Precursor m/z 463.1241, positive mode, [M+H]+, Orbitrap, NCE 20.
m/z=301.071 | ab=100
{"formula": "C22H22O11", "precursor_ion": "C22H23O11+", "neutral_losses": "C6H10O5 (an anhydrohexose) to 301.071", "rdbe": "12", "name": "Homoplantaginin", "smiles": "COc1c(OC2OC(CO)C(O)C(O)C2O)cc2oc(-c3ccc(O)cc3)cc(=O)c2c1O", "reported_from": "Salvia rosmarinus, Scutellaria albida and 10 more"}
